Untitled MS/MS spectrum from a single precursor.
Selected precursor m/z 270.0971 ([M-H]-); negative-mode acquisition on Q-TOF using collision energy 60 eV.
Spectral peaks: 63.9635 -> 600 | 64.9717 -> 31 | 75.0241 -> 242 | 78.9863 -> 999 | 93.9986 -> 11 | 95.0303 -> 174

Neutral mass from [M-H]-: 270.0971 + 1.0073 = 271.1044 Da.
Got 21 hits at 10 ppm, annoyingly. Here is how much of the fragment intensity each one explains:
C11H12F3N5 -0.4 ppm, 20%
C13H18FNO2S +0.5 ppm, 100%
C10H19F2NO3S -3.7 ppm, 80%
C8H21N3O3S2 +7.2 ppm, 88%
Result: C13H18FNO2S explains the most MS/MS signal at +0.5 ppm, RDBE 5.
Explained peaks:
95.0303 C6H4F-, loss of C7H13NO2S
78.9863 CH3O2S-, loss of C12H14FN
75.0241 C6H3-, loss of C7H14FNO2S
64.9717 HO2S-, loss of C13H16FN
63.9635 O2S-, loss of C13H17FN
Candidate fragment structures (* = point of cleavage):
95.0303 *c1cccc(F)c1
78.9863 *S(C)(=O)=O
75.0241 *c1cccc(*)c1
ID: CS(=O)(=O)NC(c1cccc(F)c1)C1CCCC1  FORMULA: C13H18FNO2S
